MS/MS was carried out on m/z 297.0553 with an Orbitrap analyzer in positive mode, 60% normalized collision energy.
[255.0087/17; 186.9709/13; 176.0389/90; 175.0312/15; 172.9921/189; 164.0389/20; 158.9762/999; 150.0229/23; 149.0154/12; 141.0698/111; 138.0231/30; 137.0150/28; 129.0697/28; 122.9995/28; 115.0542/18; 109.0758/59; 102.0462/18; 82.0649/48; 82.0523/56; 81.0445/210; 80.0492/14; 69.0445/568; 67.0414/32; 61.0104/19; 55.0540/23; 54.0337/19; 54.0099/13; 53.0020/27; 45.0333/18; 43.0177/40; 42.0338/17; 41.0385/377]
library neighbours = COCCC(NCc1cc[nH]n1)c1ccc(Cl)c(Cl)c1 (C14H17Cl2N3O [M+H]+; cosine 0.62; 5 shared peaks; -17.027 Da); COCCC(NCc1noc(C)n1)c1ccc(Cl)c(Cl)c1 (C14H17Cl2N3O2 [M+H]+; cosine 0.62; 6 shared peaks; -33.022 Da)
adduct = [M+H]+
neutral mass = 296.0483
candidate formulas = C7H7F3N6O4 (-0.2 ppm), C14H14Cl2N2O (-1.0 ppm), C12H10ClFN4O2 (+1.3 ppm), C7H15F3N2O3S2 (+1.4 ppm); 33 CHNOPSFCl formulas within 5 ppm
formula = C14H14Cl2N2O
np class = Alkaloids; Histidine alkaloids
smiles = C=CCOC(Cn1ccnc1)c1ccc(Cl)cc1Cl
name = Enilconazole
reported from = Ganoderma lucidum
